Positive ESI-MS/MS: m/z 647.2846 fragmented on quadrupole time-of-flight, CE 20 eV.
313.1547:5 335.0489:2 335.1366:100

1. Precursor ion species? [2M+Na]+
2. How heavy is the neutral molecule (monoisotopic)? 312.1474
3. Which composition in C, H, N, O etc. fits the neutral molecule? C18H20N2O3
4. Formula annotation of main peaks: 335.1366 C18H20N2NaO3+
5. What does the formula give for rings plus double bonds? 10
